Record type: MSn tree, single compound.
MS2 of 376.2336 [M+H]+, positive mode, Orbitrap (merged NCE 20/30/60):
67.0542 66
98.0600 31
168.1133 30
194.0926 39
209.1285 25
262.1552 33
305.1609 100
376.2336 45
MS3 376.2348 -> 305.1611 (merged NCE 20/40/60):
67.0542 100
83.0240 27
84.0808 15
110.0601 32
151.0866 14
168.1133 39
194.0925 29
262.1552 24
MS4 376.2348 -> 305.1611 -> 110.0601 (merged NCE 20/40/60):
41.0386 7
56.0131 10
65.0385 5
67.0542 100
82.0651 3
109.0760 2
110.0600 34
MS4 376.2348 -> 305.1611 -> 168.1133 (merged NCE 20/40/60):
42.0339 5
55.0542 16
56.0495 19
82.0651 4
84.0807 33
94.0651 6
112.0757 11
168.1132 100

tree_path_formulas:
C19H30N5O3+ -(C4H9N)-> C15H21N4O3+ -(C9H13N3O2)-> C6H8NO+
C19H30N5O3+ -(C4H9N)-> C15H21N4O3+ -(C7H7NO2)-> C8H14N3O+
Composition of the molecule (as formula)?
C19H29N5O3
Resolved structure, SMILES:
Cc1noc(C2CCN(C(=O)C3CCN(C(=O)N4CCCC4)CC3)CC2)n1
